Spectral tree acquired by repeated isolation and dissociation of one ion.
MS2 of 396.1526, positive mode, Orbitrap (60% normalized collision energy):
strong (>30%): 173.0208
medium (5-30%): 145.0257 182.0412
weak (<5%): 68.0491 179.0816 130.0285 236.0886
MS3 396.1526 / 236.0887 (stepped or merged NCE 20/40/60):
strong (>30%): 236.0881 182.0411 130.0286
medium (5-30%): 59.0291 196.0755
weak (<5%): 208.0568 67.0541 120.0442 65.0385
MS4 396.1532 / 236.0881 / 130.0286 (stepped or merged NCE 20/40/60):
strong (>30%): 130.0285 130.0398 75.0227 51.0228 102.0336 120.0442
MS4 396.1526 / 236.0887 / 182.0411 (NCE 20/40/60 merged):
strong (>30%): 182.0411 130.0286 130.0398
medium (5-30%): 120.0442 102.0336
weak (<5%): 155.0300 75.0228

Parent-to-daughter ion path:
C19H21F3N3O3+, minus C6H9FN2O2 gives C13H12F2NO+, minus C5H8F2 gives C8H4NO+
- How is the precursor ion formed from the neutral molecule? [M+H]+
- Which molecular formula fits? C19H20F3N3O3
- Output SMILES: O=C(c1ccccc1C(F)(F)F)N1CCC(N2CC(=O)N(C3CC3)C2=O)CC1
